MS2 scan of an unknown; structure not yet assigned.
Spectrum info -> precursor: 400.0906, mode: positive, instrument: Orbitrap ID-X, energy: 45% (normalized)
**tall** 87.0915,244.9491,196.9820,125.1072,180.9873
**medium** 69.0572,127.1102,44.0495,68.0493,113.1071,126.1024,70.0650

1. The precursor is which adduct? [M+H]+
2. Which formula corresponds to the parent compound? C17H22ClN3O2S2
3. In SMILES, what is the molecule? Cc1sc2ccc(Cl)cc2c1S(=O)(=O)N1CCC(N2CCNCC2)C1
4. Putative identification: 1-{1-[(5-chloro-2-methyl-1-benzothiophen-3-yl)sulfonyl]pyrrolidin-3-yl}piperazine
